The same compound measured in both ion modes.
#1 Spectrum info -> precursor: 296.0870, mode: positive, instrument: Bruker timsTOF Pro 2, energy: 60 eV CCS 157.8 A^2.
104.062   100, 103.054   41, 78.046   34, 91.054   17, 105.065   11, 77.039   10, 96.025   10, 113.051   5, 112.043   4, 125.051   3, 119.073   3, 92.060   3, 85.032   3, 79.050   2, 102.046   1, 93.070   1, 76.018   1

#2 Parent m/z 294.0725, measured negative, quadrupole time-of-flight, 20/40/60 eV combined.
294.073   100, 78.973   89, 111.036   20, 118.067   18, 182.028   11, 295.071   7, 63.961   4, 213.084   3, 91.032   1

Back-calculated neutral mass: 295.0797 from 296.0870 as [M+H]+, 295.0798 from 294.0725 as [M-H]-.
Formula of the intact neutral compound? C13H14FN3O2S
Q: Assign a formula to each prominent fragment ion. from the [M+H]+ precursor, 113.051 C5H6FN2+, 103.054 C8H7+, 96.025 C5H3FN+, 91.054 C7H7+, 77.039 C6H5+
Molecular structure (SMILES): NS(=O)(=O)Cc1ccc(CNc2ncccc2F)cc1
So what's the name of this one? (4-{[(3-fluoropyridin-2-yl)amino]methyl}phenyl)methanesulfonamide
